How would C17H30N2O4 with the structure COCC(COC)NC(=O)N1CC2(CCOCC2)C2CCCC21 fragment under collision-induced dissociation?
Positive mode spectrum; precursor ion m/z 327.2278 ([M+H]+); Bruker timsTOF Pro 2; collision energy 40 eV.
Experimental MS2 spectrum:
<mz_array>295.2020 208.1343 121.1019 151.1130 93.0705 143.0825 164.1078 190.1235 107.0861 133.1019 79.0545 178.1236 91.0548 119.0863 95.0859 105.0704 131.0830 136.1132 180.1391</mz_array>
<intensity_array>1.00 0.40 0.39 0.32 0.16 0.15 0.14 0.12 0.11 0.10 0.08 0.08 0.08 0.08 0.07 0.07 0.07 0.06 0.06</intensity_array>
<ion>"C16H27N2O3+" "C12H18NO2+" "C9H13+" "C10H15O+" "C7H9+" "C6H11N2O2+" "C10H14NO+" "C12H16NO+" "C8H11+" "C10H13+" "C6H7+" "C11H16NO+" "C7H7+" "C9H11+" "C7H11+" "C8H9+" "C5H11N2O2+" "C9H14N+" "C11H18NO+"</ion>
Collision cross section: 178.5
